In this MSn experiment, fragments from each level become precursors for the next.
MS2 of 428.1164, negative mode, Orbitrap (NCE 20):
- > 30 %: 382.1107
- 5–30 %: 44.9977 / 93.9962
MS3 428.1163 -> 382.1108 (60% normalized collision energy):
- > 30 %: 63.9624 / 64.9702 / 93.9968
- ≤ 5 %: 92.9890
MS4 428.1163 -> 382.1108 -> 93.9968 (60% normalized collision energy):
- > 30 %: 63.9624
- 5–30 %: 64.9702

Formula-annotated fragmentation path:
C17H23ClN5O4S- -(CH2O2)-> C16H21ClN5O2S- -(C15H17ClN4)-> CH4NO2S-
Question: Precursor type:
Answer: [M+HCOO]-
Question: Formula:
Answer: C16H22ClN5O2S
Question: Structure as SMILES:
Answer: CNS(=O)(=O)C1CCN(Cc2nnc(-c3ccc(Cl)cc3)n2C)CC1
